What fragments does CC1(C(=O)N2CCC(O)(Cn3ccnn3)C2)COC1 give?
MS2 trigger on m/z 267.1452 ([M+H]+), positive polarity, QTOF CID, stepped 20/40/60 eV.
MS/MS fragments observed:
[
67.054/5.5
82.065/11.1
110.060/10.6
152.106/5.7
182.118/76.6
199.121/6.2
237.134/7.6
267.145/100.0
]
Ion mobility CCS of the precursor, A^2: 155.1
